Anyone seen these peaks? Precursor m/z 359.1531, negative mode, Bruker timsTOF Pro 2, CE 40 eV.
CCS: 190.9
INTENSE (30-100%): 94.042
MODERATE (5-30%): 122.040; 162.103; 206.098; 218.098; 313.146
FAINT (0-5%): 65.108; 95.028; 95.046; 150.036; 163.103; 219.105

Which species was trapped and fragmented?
[M+HCOO]-
Elemental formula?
C17H19FN4O
Assigned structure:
C1CC(C(=O)NCc2cccc(F)c2)CCN1c1cnccn1
